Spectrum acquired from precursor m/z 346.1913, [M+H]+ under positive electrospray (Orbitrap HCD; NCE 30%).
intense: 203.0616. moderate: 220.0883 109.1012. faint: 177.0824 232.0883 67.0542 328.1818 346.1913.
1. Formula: C19H24FN3O2
2. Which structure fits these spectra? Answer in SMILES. C1(C)(CNC(=O)c2cc(-c3cnn(C)c3)ccc2F)CCCCC1O
